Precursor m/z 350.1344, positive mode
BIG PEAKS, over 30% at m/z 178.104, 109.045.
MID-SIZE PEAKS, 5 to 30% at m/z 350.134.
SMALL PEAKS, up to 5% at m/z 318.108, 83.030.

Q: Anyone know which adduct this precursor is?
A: [M+H]+
Q: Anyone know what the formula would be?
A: C17H20FN3O2S
Q: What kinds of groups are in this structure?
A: amide; methoxy; tertiary amine; benzene ring; pyrrolidine; thiazole; aryl fluoride
Q: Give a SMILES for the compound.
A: COCc1csc(NC(=O)C2CCCN2Cc2ccc(F)cc2)n1
Q: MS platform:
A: Bruker timsTOF Pro 2
Q: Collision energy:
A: 20/40/60 eV combined
Q: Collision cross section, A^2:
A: 183.2
